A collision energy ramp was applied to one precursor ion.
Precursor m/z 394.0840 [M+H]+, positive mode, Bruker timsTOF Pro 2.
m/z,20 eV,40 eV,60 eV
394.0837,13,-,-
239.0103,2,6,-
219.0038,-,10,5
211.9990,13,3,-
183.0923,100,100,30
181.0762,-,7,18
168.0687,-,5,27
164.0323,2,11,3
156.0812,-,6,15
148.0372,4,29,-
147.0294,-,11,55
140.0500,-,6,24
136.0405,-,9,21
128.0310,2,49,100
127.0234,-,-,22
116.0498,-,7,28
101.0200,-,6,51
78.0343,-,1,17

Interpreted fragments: 219.0038 C7H5F2N2O2S+; 211.9990 C6H5F3NO2S+; 181.0762 C12H9N2+; 168.0687 C11H8N2+; 156.0812 C11H10N+; 148.0372 C6H5F3N+; 128.0310 C6H4F2N+; 78.0343 C5H4N+. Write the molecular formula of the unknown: C18H14F3N3O2S. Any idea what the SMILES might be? N#Cc1ccc(C2=CCN(S(=O)(=O)c3cccnc3C(F)(F)F)CC2)cc1. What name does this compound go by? 4-(1-{[2-(trifluoromethyl)pyridin-3-yl]sulfonyl}-1,2,3,6-tetrahydropyridin-4-yl)benzonitrile.
